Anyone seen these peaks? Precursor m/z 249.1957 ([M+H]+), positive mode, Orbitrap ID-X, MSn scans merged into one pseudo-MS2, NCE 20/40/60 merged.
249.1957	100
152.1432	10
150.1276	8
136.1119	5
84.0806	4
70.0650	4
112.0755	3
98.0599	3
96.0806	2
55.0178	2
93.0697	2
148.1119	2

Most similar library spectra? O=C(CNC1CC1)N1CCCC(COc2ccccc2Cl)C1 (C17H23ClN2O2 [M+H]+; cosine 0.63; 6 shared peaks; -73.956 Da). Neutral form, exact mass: 248.1889. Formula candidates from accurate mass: C15H24N2O (-1.8 ppm), C8H21FN8 (+4.4 ppm). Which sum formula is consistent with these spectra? C15H24N2O. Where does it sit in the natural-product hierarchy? Alkaloids > Lysine alkaloids > Quinolizidine alkaloids. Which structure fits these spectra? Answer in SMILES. O=C1CCCC2C3CCCN4CCCC(CN12)C34. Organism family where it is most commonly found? Fabaceae.
